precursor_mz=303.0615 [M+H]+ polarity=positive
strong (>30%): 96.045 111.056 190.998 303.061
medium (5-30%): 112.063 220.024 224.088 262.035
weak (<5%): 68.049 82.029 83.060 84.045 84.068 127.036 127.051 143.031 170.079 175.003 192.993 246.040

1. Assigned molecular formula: C12H12F2N2O3S
2. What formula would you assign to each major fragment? 220.024 C8H8F2NO2S+, 190.998 C7H5F2O2S+, 112.063 C5H8N2O+, 111.056 C5H7N2O+, 96.045 C5H6NO+
3. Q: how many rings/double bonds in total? 7
4. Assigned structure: c1(S(=O)(=O)NCc2cc(C)no2)cc(F)c(C)cc1F
5. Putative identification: 2,5-difluoro-4-methyl-N-[(3-methyl-1,2-oxazol-5-yl)methyl]benzene-1-sulfonamide
6. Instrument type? Bruker timsTOF Pro 2
7. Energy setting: 20 eV
8. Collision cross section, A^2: 166.9
